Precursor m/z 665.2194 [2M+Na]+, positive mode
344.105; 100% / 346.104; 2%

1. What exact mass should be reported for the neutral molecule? 321.1147
2. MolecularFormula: C15H19N3O3S
3. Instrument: Bruker timsTOF Pro 2
4. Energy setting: 40 eV
5. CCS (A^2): 244.9
